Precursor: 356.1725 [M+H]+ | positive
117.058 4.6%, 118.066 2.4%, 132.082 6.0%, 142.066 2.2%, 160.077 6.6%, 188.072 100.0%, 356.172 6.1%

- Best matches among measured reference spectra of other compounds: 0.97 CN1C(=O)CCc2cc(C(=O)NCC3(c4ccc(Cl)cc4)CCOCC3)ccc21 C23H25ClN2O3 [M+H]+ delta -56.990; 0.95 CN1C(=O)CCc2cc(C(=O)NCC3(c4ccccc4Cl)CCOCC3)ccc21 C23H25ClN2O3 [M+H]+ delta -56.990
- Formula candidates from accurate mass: C13H24F3N5OS (-0.4 ppm), C18H21N5O3 (+2.2 ppm), C14H26FNO8 (+2.8 ppm), C15H25ClF3N3O (+3.9 ppm), C15H27F2NO4S (+6.6 ppm); 46 CHNOPSFCl formulas within 10 ppm
- MolecularFormula: C18H21N5O3
- Fragment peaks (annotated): 188.072 C11H10NO2+, 160.077 C10H10NO+, 132.082 C9H10N+, 117.058 C8H7N+
- Ring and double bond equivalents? 11
- Structure, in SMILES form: CN1C(=O)CCc2cc(C(=O)N3CCCCC3c3nc(=O)[nH][nH]3)ccc21
- MS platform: Bruker timsTOF Pro 2
- Which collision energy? stepped 20/40/60 eV
- Collision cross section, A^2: 189.1
